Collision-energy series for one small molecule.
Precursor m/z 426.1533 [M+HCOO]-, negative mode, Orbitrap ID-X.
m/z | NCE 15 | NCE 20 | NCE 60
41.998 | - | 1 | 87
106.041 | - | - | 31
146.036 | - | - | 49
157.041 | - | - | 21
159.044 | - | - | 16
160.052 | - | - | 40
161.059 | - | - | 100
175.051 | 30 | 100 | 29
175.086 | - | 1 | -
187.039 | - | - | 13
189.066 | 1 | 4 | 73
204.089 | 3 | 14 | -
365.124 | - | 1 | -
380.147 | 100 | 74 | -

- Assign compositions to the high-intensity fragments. 380.147 C18H18N7O3-; 204.089 C9H10N5O-; 189.066 C8H7N5O-; 175.051 C9H7N2O2-; 160.052 C8H6N3O-; 159.044 C8H5N3O-; 157.041 C9H5N2O-; 41.998 CNO-
- Assigned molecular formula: C18H19N7O3
- SMILES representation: COc1ccc(NC(=O)NCc2cccc(C(N)=O)c2)cc1-n1nnnc1C
